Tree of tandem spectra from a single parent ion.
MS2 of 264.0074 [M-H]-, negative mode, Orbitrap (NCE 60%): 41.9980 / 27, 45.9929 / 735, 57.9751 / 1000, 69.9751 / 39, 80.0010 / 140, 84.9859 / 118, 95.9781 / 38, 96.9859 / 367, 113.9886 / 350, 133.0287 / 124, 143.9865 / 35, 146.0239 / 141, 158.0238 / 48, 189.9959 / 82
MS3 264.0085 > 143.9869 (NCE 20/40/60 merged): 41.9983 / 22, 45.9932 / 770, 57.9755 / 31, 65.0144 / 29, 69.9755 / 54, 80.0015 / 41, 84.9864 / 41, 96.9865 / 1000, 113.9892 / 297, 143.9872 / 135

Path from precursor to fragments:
C10H6N3O4S- -(C7H4O2)-> C3H2N3O2S-
Q: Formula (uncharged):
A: C10H7N3O4S
Q: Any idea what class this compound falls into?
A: Benzenoids > Benzene and substituted derivatives > Benzoic acids and derivatives
Q: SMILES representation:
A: O=C(Nc1ncc([N+](=O)[O-])s1)c1ccccc1O
Q: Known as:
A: Tizoxanide
